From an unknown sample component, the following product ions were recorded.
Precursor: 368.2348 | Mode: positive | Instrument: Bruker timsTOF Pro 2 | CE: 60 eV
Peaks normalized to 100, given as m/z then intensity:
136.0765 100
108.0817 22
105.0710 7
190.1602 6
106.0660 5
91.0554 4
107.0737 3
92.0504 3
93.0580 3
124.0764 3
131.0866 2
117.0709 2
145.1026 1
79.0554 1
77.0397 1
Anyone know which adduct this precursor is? [M+H]+. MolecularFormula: C22H29N3O2. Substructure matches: urea; benzene ring; pyridine. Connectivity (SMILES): Cc1ccc(CNC(=O)N2CCCC(C)(c3ccccc3)CC2)c(=O)n1C.
